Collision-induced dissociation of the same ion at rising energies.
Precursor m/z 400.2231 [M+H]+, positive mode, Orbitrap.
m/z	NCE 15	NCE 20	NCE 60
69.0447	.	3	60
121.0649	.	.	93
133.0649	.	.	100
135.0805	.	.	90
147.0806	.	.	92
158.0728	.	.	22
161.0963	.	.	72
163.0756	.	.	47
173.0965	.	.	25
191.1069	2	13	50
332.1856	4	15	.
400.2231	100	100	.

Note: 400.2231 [C22H30N3O4+] is the top peak at low CE, replaced by 133.0649 [C9H9O+] once the energy is high.
Question: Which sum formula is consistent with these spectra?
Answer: C22H29N3O4
Question: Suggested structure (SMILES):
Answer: COc1ccc(C2(C(=O)NC3CC(Cn4ccnc4)CC3O)CCOCC2)cc1
